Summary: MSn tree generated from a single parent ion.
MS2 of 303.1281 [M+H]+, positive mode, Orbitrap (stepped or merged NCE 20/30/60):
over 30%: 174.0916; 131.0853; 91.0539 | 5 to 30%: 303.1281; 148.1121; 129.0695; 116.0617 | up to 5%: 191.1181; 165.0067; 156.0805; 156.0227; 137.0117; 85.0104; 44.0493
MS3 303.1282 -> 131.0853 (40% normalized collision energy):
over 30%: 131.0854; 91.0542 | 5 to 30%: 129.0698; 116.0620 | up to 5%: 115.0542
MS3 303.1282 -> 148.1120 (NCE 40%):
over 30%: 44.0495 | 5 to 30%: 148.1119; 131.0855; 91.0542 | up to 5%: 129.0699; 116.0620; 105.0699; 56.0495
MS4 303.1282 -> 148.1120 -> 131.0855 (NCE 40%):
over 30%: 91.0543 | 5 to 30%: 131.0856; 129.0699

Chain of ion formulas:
C15H19N4OS+ -(C5H8N4OS)-> C10H11+
C15H19N4OS+ -(C5H5N3OS)-> C10H14N+ -(H3N)-> C10H11+
{"formula": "C15H18N4OS", "smiles": "CC(NC(=O)N1Cc2ccccc2CC1C)c1csnn1"}
